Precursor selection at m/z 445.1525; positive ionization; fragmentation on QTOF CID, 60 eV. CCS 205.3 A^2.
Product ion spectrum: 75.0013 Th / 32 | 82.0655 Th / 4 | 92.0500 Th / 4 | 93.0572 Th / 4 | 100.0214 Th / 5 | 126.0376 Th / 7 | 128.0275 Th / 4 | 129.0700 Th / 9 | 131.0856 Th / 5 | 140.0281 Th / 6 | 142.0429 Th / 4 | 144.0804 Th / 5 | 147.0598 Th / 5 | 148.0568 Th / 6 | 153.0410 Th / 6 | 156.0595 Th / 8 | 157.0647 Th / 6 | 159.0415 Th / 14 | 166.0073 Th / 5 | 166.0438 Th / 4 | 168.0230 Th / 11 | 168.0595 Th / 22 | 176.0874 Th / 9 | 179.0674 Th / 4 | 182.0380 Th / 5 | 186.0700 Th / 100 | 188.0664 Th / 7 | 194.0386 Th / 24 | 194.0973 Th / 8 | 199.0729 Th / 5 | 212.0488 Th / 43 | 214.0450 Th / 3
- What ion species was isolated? [M+H]+
- Neutral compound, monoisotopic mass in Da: 444.1443
- Precursor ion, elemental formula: C19H24F3N4O3S+
- Annotate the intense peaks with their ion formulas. 212.0488 C8H10N3O2S+, 194.0386 C8H8N3OS+, 186.0700 C7H12N3OS+
- m/z 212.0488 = C8H10N3O2S+
- Neutral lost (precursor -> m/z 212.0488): C11H14F3NO
- What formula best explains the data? C19H23F3N4O3S
- Anyone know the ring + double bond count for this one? 9
- What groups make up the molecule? alcohol; urea; benzene ring; trifluoromethyl
- Name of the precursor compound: 1-(3-hydroxy-2-{[2-(trifluoromethyl)phenyl]methyl}propyl)-3-[5-(oxan-4-yl)-1,3,4-thiadiazol-2-yl]urea
- Molecular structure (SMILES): O=C(NCC(CO)Cc1ccccc1C(F)(F)F)Nc1nnc(C2CCOCC2)s1
